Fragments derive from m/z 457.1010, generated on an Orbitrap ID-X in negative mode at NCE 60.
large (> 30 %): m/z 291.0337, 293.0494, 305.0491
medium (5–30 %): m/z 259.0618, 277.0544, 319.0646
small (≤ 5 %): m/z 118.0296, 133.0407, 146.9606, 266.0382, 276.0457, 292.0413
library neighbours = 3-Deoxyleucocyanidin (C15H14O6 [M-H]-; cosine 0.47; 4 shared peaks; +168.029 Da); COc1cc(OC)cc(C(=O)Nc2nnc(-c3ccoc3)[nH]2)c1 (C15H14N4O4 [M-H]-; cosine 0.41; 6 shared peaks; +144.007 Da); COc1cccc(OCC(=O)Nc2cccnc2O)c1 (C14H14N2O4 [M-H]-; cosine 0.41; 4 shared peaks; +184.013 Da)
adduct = [M-H]-
formula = C21H22N4O4S2
fragments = 319.0646 C17H11N4OS-, 305.0491 C16H9N4OS-, 293.0494 C15H9N4OS-, 291.0337 C15H7N4OS-
smiles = O(CCO)c1cc2ncnc(Nc3ccc4scnc4c3)c2cc1S(=O)(=O)C(C)(C)C
name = RIP2 kinase inhibitor 1
